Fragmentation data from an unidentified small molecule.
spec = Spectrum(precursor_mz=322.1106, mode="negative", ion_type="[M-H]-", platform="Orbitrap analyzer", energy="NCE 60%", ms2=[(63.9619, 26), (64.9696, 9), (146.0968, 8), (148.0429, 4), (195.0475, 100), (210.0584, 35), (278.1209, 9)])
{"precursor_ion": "C16H20NO4S-", "formula": "C16H21NO4S", "groups": "carboxylic acid, sulfonamide, benzene ring, piperidine", "smiles": "c1(S(=O)(=O)N2CCC(C(=O)O)CC2)ccc2c(c1)CCCC2"}
